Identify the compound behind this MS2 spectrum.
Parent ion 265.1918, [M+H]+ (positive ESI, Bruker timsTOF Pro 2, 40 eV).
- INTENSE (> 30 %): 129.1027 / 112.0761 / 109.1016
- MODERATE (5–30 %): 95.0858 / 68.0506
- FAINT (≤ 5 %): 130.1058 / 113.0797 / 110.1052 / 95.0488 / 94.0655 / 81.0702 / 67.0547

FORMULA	C15H24N2O2
GROUPS	amide, pyrrolidine
SMILES	NC(=O)CC1CCN(C(=O)CC2CC3CCC2C3)C1
